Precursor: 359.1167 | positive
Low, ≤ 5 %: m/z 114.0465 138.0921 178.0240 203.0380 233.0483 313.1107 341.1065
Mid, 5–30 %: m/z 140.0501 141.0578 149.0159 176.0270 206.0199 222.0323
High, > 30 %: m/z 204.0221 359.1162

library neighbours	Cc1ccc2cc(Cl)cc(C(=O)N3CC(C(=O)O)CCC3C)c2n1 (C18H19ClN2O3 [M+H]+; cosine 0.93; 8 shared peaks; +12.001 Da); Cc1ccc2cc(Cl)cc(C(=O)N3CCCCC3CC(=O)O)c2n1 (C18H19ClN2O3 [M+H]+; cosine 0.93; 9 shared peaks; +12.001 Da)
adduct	[M+H]+
formula	C19H19ClN2O3
smiles	Cc1ccc2cc(Cl)cc(C(=O)N3CC4CCC3C(C(=O)O)C4)c2n1
instrument	Bruker timsTOF Pro 2
collision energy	stepped 20/40/60 eV
ccs	177.9
